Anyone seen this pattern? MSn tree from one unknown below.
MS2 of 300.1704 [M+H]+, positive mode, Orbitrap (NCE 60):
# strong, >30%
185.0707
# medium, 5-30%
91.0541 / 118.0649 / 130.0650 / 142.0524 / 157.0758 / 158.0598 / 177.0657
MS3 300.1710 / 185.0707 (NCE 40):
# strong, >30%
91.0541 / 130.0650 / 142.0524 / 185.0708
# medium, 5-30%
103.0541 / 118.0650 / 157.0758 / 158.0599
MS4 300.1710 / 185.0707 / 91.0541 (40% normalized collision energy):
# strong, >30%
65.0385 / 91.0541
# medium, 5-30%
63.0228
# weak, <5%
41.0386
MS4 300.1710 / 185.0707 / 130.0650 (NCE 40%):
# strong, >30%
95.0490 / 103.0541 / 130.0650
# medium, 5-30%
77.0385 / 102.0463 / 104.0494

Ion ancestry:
C17H22N3O2+, minus C6H13NO gives C11H9N2O+, minus C4H2N2O gives C7H7+
C17H22N3O2+, minus C6H13NO gives C11H9N2O+, minus C2HNO gives C9H8N+
formula: C17H21N3O2
smiles: c1c(C(=O)NCC2CCCOC2)cnn1-c1ccccc1C
